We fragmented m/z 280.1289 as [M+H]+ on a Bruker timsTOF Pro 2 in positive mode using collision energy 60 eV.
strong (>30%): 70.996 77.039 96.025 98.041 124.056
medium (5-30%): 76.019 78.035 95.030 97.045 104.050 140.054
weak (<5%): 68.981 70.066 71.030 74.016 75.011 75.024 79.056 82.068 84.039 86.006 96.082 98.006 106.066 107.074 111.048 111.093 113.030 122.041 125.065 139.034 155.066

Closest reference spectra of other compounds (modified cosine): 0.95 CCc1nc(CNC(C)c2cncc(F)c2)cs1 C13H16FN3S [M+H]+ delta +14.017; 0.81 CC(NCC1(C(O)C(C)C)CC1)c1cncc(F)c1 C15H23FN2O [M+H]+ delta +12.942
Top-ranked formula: C14H18FN3S
Peak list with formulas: 124.056 C7H7FN+, 98.041 C5H5FN+, 96.025 C5H3FN+, 95.030 C6H4F+, 76.019 C5H2N+
Structure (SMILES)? Fc1cncc(C(C)NCc2csc(C(C)C)n2)c1
